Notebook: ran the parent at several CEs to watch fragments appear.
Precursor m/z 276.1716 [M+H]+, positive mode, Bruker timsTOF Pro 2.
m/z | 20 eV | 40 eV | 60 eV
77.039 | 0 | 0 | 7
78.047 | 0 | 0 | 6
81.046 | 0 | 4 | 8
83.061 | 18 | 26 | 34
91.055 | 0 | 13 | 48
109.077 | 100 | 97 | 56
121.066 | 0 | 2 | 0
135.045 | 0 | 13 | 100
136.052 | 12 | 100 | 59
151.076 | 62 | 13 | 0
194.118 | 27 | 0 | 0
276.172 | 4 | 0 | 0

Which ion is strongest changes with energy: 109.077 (C6H9N2+) at the low end, 135.045 (C8H7O2+) at the high end.
- Major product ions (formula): 194.118 C11H16NO2+, 151.076 C9H11O2+, 135.045 C8H7O2+, 109.077 C6H9N2+, 91.055 C7H7+, 83.061 C4H7N2+
- Provide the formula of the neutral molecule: C15H21N3O2
- SMILES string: COc1cccc(CNC(C)c2nccn2C)c1OC
